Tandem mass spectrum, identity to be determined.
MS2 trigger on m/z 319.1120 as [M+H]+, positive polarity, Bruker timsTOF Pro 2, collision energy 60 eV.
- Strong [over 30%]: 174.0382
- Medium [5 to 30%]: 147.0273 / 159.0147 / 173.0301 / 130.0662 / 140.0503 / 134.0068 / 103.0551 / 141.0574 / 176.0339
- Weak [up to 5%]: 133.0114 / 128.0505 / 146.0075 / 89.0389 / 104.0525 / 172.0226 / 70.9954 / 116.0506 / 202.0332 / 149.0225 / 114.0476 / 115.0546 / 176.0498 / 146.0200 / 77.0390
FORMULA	C16H18N2O3S
SMILES	CCCN(CC(=O)O)C(=O)c1cccc(-c2nc(C)cs2)c1
NAME	2-{1-[3-(4-methyl-1,3-thiazol-2-yl)phenyl]-N-propylformamido}acetic acid
